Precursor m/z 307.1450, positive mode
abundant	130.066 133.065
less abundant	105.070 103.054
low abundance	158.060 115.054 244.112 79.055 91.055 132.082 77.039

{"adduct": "[M+H]+", "formula": "C19H18N2O2", "precursor_ion": "C19H19N2O2+", "fragments": "158.060 C10H8NO+; 133.065 C9H9O+; 130.066 C9H8N+; 105.070 C8H9+; 103.054 C8H7+", "rdbe": "12", "smiles": "O=C(Cc1c[nH]c2ccccc12)NC1c2ccccc2CC1O", "instrument": "Bruker timsTOF Pro 2", "collision_energy": "40 eV", "ccs": "256.0"}
